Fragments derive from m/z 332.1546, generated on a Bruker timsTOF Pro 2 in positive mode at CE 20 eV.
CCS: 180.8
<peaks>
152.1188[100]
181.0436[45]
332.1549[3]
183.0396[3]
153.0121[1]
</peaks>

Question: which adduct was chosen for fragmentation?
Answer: [M+H]+
Question: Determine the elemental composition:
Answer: C16H21N5OS
Question: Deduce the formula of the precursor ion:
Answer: C16H22N5OS+
Question: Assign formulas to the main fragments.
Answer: 181.0436 C8H9N2OS+, 152.1188 C8H14N3+
Question: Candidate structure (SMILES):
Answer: O=C(Nc1nc(C2CCC2)cs1)N1CCC(c2ncc[nH]2)CC1
